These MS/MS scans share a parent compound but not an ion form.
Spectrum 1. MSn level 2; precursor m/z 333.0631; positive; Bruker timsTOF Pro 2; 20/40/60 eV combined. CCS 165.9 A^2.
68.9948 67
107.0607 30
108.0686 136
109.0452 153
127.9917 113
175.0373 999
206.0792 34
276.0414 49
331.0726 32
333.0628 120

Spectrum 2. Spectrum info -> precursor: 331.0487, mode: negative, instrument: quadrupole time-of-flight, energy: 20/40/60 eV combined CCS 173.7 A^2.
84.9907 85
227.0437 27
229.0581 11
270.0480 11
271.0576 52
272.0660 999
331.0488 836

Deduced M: 332.0558 from 333.0631 as [M+H]+, 332.0560 from 331.0487 as [M-H]-.
1. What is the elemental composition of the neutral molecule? C12H11F3N4O2S
2. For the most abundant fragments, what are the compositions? from the [M+H]+ precursor, 206.0792 C9H11F3NO+, 175.0373 C8H6F3O+, 127.9917 C3H2N3OS+, 68.9948 CF3+
3. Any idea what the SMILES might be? O=C(Nc1nncs1)N(C)Cc1ccc(OC(F)(F)F)cc1
